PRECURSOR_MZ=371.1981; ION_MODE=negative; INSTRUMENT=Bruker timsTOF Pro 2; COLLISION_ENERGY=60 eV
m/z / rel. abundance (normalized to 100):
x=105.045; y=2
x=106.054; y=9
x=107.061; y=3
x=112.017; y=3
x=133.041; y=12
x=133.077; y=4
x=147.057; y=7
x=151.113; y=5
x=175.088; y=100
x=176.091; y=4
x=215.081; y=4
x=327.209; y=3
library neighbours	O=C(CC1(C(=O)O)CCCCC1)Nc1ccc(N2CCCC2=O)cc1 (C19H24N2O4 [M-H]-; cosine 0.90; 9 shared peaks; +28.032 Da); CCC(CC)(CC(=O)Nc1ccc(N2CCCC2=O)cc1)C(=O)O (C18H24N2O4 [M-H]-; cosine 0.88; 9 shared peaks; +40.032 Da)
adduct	[M-H]-
candidate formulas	C16H31F3N2O2S (-1.2 ppm), C21H28N2O4 (+1.3 ppm), C24H27F3 (-3.0 ppm), C11H27ClF2N10 (-6.2 ppm); 56 CHNOPSFCl formulas within 10 ppm
formula	C21H28N2O4
smiles	CC(CC(=O)O)(C(=O)Nc1ccc(N2CCCC2=O)cc1)C1CCCCC1
